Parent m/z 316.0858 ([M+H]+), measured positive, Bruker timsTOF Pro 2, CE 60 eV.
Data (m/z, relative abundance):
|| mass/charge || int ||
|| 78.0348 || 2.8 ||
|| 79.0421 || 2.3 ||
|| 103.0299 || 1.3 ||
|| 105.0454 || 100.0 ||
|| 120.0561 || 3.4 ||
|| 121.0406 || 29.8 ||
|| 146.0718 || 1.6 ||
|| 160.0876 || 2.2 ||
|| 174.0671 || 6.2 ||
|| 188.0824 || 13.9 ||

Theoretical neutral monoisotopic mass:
315.0775
Ion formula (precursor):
C16H15ClN3O2+
Key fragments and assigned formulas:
188.0824 C10H10N3O+, 120.0561 C6H6N3+
What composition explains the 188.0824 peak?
C10H10N3O+
Identify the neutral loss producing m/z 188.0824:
C6H5ClO
Which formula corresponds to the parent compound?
C16H14ClN3O2
Q: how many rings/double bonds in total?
11
Which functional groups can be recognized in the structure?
benzene ring; pyridine; aryl chloride
SMILES:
CC(C)(Oc1ccc(Cl)cc1)c1nc(-c2ccncc2)no1
